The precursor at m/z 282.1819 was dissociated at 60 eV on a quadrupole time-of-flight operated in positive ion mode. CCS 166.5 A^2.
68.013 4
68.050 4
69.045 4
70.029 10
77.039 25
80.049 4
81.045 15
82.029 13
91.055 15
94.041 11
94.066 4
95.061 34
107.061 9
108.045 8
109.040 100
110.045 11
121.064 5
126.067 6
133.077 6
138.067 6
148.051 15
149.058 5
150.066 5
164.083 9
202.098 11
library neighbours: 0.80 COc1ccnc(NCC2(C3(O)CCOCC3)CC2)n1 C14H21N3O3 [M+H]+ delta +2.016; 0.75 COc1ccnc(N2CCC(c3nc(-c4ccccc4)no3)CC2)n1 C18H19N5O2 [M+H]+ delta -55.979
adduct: [M+H]+
formula: C14H23N3O3
fragments: 202.098 C11H12N3O+; 148.051 C7H6N3O+; 109.040 C5H5N2O+; 94.041 C4H4N3+; 91.055 C7H7+; 81.045 C4H5N2+; 77.039 C6H5+; 70.029 C3H4NO+
smiles: CCOC1CC(O)(CNc2nccc(OC)n2)C1(C)C
name: 3-ethoxy-1-{[(4-methoxypyrimidin-2-yl)amino]methyl}-2,2-dimethylcyclobutan-1-ol
